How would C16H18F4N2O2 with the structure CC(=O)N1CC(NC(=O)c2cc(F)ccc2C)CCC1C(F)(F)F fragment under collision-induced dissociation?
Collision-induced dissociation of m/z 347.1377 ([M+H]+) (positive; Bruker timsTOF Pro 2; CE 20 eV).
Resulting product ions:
98.0604 149
126.0497 41
126.0551 78
137.0399 999
140.0693 138
152.0678 127
177.1437 35
194.0761 36
194.1153 36
287.1202 35
305.1284 701
347.1378 255
Ion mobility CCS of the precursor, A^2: 185.7
